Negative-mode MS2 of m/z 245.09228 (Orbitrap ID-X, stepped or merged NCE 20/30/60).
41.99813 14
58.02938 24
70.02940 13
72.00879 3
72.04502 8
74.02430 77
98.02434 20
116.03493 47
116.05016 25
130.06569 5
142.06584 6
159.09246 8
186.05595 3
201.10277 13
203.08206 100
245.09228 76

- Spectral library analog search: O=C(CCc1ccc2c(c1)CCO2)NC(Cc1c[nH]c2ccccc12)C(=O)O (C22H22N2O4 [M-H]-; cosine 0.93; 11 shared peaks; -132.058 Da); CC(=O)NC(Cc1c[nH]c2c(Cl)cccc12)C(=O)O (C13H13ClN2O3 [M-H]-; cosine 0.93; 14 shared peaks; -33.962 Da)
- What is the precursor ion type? [M-H]-
- Formula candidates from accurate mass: C9H18F3O2P (-0.4 ppm), C11H16F2N2S (-2.7 ppm), C13H14N2O3 (-3.6 ppm); 9 CHNOPSFCl formulas within 5 ppm
- Empirical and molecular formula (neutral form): C13H14N2O3
- Assigned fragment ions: 203.08206 C11H11N2O2-; 201.10277 C12H13N2O-; 116.05016 C8H6N-; 116.03493 C4H6NO3-; 98.02434 C4H4NO2-; 74.02430 C2H4NO2-; 58.02938 C2H4NO-; 41.99813 CNO-
- Neutral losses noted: C2H2O (ketene) to 203.08206; CO2 (carbon dioxide) to 201.10277
- Note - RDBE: 8
- To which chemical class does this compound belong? Carboxylic acids and derivatives / Amino acids, peptides, and analogues
- Structure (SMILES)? CC(=O)NC(Cc1c[nH]c2ccccc12)C(=O)O
- So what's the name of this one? N-Acetyl-L-tryptophan
